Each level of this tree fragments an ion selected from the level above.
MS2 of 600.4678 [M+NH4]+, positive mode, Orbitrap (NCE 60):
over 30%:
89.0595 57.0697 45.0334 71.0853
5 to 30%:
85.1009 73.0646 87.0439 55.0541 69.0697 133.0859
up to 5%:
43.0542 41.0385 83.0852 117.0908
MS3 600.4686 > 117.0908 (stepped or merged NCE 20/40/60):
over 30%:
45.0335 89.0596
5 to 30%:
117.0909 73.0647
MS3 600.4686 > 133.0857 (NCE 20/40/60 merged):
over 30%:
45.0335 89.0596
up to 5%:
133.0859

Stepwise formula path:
C30H66NO10+ -(C24H53NO8)-> C6H13O2+
C30H66NO10+ -(C24H53NO7)-> C6H13O3+
{"formula": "C30H62O10", "smiles": "CCCCCCCCCCCCOCCOCCOCCOCCOCCOCCOCCOCCOCCO", "name": "Polidocanol"}
